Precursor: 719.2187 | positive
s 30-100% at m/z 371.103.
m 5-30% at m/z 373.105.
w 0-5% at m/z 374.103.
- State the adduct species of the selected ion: [2M+Na]+
- Neutral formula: C17H20N2O4S
- Report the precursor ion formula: C34H40N4NaO8S2+
- MS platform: Bruker timsTOF Pro 2
- Which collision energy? 60 eV
- Collision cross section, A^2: 272.2
